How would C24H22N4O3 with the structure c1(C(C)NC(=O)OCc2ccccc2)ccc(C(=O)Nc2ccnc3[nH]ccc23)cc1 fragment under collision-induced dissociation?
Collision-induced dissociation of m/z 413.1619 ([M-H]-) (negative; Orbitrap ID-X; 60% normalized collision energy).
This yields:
strong (>30%): 158.0346 [C8H4N3O-] 262.0965 [C16H12N3O-]
medium (5-30%): 41.9979 [CNO-] 115.0292 [C7H3N2-] 132.0556 [C7H6N3-] 263.0920 [C15H11N4O-]
weak (<5%): 133.0396 236.0812 [C14H10N3O-]
